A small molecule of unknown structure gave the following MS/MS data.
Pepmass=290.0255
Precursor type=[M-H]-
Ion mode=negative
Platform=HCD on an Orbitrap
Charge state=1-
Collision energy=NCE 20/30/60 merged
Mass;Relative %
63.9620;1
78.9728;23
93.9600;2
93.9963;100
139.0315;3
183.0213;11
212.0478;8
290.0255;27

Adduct [M-H]- -> M = 290.0255 + 1.0073 = 291.0328 Da
Taking C11H14ClNO4S from the 28 candidates at 5 ppm (-1.5 ppm error, RDBE 5).
How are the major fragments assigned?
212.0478 C10H11ClNO2-, loss of CH2O2S
183.0213 C9H8ClO2-, loss of C2H5NO2S
93.9963 CH4NO2S-, loss of C10H9ClO2
78.9728 HNO2S-, loss of C11H12ClO2
Fragment-to-structure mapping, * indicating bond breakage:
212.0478 *NCC(Cc1ccc(Cl)cc1)C(=O)O
183.0213 *C(Cc1ccc(Cl)cc1)C(=O)O
93.9963 *NS(C)(=O)=O
78.9728 *NS(*)(=O)=O
With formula C11H14ClNO4S, the structure that explains the spectrum is CS(=O)(=O)NCC(Cc1ccc(Cl)cc1)C(=O)O.
